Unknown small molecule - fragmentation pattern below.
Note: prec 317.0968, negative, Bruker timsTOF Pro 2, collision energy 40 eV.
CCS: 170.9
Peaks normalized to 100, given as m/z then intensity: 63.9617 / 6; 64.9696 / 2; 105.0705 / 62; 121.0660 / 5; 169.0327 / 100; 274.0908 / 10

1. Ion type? [M-H]-
2. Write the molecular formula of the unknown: C16H18N2O3S
3. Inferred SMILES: Cc1ccc(S(=O)(=O)NC(C(N)=O)c2ccccc2)c(C)c1
